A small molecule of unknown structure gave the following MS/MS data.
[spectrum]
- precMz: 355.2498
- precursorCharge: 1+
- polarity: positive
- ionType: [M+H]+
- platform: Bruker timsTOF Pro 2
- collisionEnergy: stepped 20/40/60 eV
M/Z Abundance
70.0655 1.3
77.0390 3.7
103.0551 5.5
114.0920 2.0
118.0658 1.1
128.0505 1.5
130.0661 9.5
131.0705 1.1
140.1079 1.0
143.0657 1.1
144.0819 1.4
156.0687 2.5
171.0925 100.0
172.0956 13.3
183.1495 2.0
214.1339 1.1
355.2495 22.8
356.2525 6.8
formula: C21H30N4O
smiles: Cc1nn(-c2ccccc2)cc1CNC1CCN(CC2CCCO2)CC1
